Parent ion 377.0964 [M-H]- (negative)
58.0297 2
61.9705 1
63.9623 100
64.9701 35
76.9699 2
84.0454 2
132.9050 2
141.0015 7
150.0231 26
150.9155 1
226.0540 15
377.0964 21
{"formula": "C18H19FN2O4S", "fragments": "150.0231 C4H8NO3S-; 64.9701 HO2S-; 63.9623 O2S-", "smiles": "Cc1cc(NC(=O)c2cccc(S(=O)(=O)NC3CCOC3)c2)ccc1F", "instrument": "Orbitrap ID-X, MSn scans merged into one pseudo-MS2", "collision_energy": "stepped or merged NCE 20/40/45/60"}
